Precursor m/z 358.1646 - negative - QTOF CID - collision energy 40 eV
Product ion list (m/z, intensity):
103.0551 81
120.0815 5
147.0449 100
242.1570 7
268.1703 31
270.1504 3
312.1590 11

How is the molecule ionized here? [M+HCOO]-. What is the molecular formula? C19H23NO3. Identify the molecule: N-(1-{bicyclo[2.2.1]heptan-2-yl}ethyl)-2-(3-oxo-1,3-dihydro-2-benzofuran-1-yl)acetamide. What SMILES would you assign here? CC(NC(=O)CC1OC(=O)c2ccccc21)C1CC2CCC1C2.
